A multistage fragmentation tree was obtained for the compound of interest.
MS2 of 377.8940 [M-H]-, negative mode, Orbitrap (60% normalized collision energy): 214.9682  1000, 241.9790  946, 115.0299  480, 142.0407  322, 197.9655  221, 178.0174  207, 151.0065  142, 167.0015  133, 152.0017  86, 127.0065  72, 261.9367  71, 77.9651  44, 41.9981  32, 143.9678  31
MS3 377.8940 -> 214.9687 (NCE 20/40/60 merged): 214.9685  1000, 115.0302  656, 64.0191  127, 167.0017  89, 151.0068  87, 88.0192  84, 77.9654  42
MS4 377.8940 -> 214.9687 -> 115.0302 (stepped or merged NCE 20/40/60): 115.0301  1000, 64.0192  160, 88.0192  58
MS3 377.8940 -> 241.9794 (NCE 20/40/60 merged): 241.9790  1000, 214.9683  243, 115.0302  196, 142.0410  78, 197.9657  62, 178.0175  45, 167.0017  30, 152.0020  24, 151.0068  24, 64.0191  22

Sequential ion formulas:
C8H7Cl3N3O4S2- -(CH3Cl2NO2S)-> C7H4ClN2O2S-
C8H7Cl3N3O4S2- -(Cl2H2O2S)-> C8H5ClN3O2S-
Which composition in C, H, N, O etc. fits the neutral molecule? C8H8Cl3N3O4S2. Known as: 6-Chloro-3-(dichloromethyl)-3,4-dihydro-2H-1,2,4-benzothiadiazine-7-sulfonamide 1,1-dioxide. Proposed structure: NS(=O)(=O)c1cc2c(cc1Cl)NC(C(Cl)Cl)NS2(=O)=O.
